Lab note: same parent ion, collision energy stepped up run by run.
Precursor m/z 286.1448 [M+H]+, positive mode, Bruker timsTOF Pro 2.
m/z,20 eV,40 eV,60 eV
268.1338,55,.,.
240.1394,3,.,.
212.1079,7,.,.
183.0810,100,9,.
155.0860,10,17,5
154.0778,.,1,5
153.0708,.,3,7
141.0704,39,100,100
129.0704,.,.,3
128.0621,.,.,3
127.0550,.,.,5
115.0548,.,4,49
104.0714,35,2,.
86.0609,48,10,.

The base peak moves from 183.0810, C13H11O+, at the lowest energy to 141.0704, C11H9+, at the highest.
Question: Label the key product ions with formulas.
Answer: 268.1338 C17H18NO2+, 183.0810 C13H11O+, 155.0860 C12H11+, 141.0704 C11H9+, 104.0714 C4H10NO2+, 86.0609 C4H8NO+
Question: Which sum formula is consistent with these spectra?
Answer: C17H19NO3
Question: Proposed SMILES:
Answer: CC(CNC(=O)CCc1ccc2ccccc2c1)C(=O)O
